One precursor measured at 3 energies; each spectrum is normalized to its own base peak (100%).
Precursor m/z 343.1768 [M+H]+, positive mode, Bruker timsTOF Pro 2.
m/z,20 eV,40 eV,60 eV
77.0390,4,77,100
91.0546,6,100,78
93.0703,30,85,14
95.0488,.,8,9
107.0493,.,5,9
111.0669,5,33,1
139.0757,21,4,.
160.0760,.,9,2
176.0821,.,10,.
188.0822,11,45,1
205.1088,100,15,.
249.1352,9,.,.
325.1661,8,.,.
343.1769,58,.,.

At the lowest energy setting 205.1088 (C10H13N4O+) is the base peak; at the highest, 77.0390 (C6H5+) is.
Fragments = 205.1088 C10H13N4O+, 188.0822 C10H10N3O+, 176.0821 C9H10N3O+, 139.0757 C8H11O2+, 111.0669 C4H7N4+, 93.0703 C7H9+, 91.0546 C7H7+, 77.0390 C6H5+
Formula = C18H22N4O3
Smiles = O=C(NCc1nc(COc2ccccc2)n[nH]1)C1CC12CCOCC2
